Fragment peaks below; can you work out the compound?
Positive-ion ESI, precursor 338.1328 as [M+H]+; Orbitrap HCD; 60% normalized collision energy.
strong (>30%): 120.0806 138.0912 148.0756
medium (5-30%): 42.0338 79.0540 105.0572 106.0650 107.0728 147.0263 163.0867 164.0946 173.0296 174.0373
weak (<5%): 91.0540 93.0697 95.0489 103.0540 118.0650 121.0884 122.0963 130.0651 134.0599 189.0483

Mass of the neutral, [M+H]+ basis: 338.1328 - 1.0073 = 337.1255 Da
For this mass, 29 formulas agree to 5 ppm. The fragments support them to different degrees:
C16H20FN3O2S -1.5 ppm, 100%
C13H18F3N3O4 +1.7 ppm, 99%
C19H19N3OS +1.9 ppm, 100%
Fragment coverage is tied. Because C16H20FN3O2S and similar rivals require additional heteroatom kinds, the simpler C19H19N3OS is chosen (+1.9 ppm; RDBE 12).
Top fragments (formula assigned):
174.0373 C10H8NS+, loss of C9H12N2O
163.0867 C9H11N2O+, loss of C10H9NS
148.0756 C9H10NO+, loss of C10H10N2S
120.0806 C8H10N+, loss of C11H10N2OS
79.0540 C6H7+, loss of C13H13N3OS
Rough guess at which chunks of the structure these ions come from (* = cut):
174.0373 *Cc1cncc(-c2cccs2)c1
163.0867 *NC(=O)c1cccc(N(C)C)c1
148.0756 *C(=O)c1cccc(N(C)C)c1
120.0806 *c1cccc(N(C)C)c1
In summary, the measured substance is CN(C)c1cccc(C(=O)NCc2cncc(-c3cccs3)c2)c1, of composition C19H19N3OS.
